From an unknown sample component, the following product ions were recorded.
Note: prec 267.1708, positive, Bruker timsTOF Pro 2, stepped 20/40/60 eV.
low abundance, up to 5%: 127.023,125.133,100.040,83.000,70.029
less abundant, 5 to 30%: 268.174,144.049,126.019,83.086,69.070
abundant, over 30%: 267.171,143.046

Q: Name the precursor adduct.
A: [M+H]+
Q: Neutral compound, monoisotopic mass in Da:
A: 266.1630
Q: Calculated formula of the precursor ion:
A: C14H23N2O3+
Q: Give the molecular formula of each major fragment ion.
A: 143.046 C5H7N2O3+; 126.019 C5H4NO3+; 83.086 C6H11+; 69.070 C5H9+
Q: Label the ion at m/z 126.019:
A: C5H4NO3+
Q: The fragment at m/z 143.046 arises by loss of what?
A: C9H16
Q: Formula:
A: C14H22N2O3
Q: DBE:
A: 5
Q: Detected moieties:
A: amide; methoxy
Q: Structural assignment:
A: COc1cc(C(=O)NCC2(C)CCCCCC2)on1
